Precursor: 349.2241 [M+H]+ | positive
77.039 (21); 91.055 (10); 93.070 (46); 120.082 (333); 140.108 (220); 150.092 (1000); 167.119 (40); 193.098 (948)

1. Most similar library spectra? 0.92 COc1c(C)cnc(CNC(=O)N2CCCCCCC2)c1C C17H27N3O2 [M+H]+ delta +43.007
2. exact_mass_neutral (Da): 348.2161
3. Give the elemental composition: C18H28N4O3
4. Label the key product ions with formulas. 193.098 C10H13N2O2+, 167.119 C9H15N2O+, 150.092 C9H12NO+, 140.108 C8H14NO+, 120.082 C8H10N+, 93.070 C7H9+
5. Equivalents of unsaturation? 7
6. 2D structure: COc1c(C)cnc(CNC(=O)NCCN2CCCCCC2=O)c1C
7. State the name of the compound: 3-[(4-methoxy-3,5-dimethylpyridin-2-yl)methyl]-1-[2-(2-oxoazepan-1-yl)ethyl]urea
8. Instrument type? Bruker timsTOF Pro 2
9. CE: 40 eV
10. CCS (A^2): 185.5
